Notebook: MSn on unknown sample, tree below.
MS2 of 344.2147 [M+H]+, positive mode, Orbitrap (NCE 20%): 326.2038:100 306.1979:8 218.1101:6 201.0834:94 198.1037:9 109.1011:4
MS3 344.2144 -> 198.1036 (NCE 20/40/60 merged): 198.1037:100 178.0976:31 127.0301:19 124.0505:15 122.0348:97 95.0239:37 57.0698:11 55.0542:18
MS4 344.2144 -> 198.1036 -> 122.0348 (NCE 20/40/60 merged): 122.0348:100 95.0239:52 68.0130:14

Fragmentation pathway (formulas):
C17H28F2N3O2+ -(C8H15FO)-> C9H13FN3O+
Candidate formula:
C17H27F2N3O2
What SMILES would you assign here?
CC(C)Cn1ncc(C(=O)NCC2(O)CCCCCC2)c1C(F)F
